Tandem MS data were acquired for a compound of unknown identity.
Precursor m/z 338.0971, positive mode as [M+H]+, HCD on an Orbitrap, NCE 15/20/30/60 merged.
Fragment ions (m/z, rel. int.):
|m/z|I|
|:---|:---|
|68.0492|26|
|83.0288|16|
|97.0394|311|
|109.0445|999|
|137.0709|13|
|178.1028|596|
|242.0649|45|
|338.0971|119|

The [M+H]+ assignment implies a neutral mass of 338.0971 - 1.0073 = 337.0898 Da.
formula_candidates=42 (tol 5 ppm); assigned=C15H16FN3O3S; error=+0.5 ppm; rdbe=9
Subformula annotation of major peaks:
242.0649 C11H13FNO2S+, loss of C4H4N2O
109.0445 C7H6F+, loss of C8H11N3O3S; fluorobenzyl
97.0394 C4H5N2O+, loss of C11H12FNO2S
Annotation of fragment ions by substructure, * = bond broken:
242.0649 *C1CCN(S(=O)(=O)Cc2cccc(F)c2)C1
109.0445 *Cc1cccc(F)c1
97.0394 *Oc1cccnn1
Formula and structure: C15H16FN3O3S; O=S(=O)(Cc1cccc(F)c1)N1CCC(Oc2cccnn2)C1
